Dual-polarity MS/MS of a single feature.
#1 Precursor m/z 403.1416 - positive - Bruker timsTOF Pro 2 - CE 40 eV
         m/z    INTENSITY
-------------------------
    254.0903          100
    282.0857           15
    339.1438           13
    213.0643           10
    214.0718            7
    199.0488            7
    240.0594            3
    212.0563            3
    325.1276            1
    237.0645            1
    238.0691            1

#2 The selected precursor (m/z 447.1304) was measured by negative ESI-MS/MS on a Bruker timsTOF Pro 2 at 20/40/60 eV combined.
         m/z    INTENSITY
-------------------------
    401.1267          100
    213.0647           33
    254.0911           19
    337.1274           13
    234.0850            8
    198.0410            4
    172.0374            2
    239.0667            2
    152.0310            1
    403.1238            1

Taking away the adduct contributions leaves 402.1343 from 403.1416 as [M+H]+, 402.1322 from 447.1304 as [M+HCOO]-.
{"formula": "C17H21F3N4O2S", "fragments": "from the [M+HCOO]- precursor, 401.1267 C17H20F3N4O2S-; 254.0911 C12H11F3N3-; 234.0850 C12H10F2N3-", "smiles": "Cc1nn(-c2ccc(C(F)(F)F)cn2)c(C)c1CC(=O)NCC(C)S(C)=O"}
